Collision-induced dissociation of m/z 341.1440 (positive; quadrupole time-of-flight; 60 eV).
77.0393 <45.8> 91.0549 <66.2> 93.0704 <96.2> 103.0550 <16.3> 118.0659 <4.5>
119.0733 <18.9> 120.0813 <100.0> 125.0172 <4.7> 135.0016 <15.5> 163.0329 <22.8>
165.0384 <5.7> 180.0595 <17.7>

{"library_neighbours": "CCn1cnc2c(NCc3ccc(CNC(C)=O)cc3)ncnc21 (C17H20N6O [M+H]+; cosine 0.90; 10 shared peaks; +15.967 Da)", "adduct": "[M+H]+", "neutral_mass": "340.1358", "formula": "C18H20N4OS", "fragments": "180.0595 C8H10N3S+; 163.0329 C8H7N2S+; 120.0813 C8H10N+; 119.0733 C8H9N+; 103.0550 C8H7+; 93.0704 C7H9+; 91.0549 C7H7+; 77.0393 C6H5+", "diagnostic_ions": "91.0549 = benzyl/tropylium; 77.0393 = phenyl", "smiles": "c1(CNC(C)=O)ccc(CNc2nc(CC)nc3sccc23)cc1"}
